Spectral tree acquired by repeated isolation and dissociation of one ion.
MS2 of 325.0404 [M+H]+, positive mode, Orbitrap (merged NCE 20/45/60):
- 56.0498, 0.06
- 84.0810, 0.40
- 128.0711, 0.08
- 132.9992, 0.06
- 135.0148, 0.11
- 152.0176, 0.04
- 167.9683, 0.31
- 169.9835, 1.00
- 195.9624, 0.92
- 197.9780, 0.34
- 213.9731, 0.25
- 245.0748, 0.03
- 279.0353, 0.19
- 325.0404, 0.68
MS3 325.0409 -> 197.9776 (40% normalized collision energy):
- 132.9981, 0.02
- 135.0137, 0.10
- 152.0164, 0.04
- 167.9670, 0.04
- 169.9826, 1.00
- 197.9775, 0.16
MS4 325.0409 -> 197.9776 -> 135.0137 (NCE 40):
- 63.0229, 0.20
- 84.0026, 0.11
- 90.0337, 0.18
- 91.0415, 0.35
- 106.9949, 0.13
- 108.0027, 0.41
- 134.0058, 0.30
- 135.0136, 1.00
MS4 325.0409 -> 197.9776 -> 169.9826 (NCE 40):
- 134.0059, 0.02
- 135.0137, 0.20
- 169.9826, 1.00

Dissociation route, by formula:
C14H14ClN2O3S+ -(C6H9NO2)-> C8H5ClNOS+ -(CClO)-> C7H5NS+
C14H14ClN2O3S+ -(C6H9NO2)-> C8H5ClNOS+ -(CO)-> C7H5ClNS+
{"formula": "C14H13ClN2O3S", "smiles": "O=C(O)C1CCCCN1C(=O)c1sc2ncccc2c1Cl"}
